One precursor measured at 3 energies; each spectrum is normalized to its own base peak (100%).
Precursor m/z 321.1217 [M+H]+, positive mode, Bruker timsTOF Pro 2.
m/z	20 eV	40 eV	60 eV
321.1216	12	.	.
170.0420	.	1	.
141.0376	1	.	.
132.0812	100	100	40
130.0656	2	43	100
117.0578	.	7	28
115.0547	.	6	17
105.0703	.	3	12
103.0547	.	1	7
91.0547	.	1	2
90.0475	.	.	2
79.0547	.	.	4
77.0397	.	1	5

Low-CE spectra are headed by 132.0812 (C9H10N+); high-CE spectra are headed by 130.0656 (C9H8N+).
Exercise: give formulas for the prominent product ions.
132.0812 C9H10N+; 130.0656 C9H8N+; 117.0578 C8H7N+; 115.0547 C9H7+; 105.0703 C8H9+
What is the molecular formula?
C17H15F3N2O
Structure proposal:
O=C(Nc1cccc(C(F)(F)F)c1)C1Cc2ccccc2CN1
Annotated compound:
N-[3-(trifluoromethyl)phenyl]-1,2,3,4-tetrahydroisoquinoline-3-carboxamide
